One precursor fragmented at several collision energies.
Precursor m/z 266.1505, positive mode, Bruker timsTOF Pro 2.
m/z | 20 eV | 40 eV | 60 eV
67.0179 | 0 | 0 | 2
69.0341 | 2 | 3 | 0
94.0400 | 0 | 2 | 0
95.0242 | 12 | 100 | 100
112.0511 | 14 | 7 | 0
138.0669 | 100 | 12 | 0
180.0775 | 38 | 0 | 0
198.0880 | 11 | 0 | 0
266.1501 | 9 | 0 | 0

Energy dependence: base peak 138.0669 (C6H8N3O+) at low CE -> 95.0242 (C4H3N2O+) at high CE.
adduct	[M+H]+
formula	C13H19N3O3
name	3-{[1-(cyclobutylmethyl)-1H-pyrazol-5-yl]formamido}butanoic acid
smiles	C(C(=O)O)C(C)NC(=O)c1ccnn1CC1CCC1
